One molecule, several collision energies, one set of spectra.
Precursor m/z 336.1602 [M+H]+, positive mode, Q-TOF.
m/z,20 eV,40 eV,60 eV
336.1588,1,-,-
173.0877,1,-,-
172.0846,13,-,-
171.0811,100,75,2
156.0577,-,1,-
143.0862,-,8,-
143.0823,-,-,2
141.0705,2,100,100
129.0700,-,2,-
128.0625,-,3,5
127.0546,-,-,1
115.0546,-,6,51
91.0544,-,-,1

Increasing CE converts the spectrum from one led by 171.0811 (C12H11O+) to one led by 141.0705 (C11H9+).
Q: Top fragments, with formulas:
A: 171.0811 C12H11O+; 141.0705 C11H9+; 115.0546 C9H7+
Q: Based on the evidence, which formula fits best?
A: C21H21NO3
Q: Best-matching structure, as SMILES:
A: C1COc2cccc(CNCc3c(OC)ccc4ccccc34)c2O1
